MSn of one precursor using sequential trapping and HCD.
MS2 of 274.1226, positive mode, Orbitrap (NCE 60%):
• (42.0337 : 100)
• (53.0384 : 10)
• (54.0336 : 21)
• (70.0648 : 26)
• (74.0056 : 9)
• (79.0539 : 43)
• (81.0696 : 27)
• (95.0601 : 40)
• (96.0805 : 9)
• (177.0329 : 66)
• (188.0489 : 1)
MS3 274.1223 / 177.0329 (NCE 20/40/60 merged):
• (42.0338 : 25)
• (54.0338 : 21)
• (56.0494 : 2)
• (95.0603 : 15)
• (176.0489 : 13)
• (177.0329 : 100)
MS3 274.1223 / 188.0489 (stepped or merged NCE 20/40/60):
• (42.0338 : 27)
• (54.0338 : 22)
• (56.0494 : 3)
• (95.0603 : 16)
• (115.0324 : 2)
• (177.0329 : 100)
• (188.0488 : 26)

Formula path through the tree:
C11H20N3O3S+, minus C5H10O gives C6H10N3O2S+
{"adduct": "[M+H]+", "formula": "C11H19N3O3S", "smiles": "Cc1nc(S(=O)(=O)N2CCCC2CCO)cn1C"}
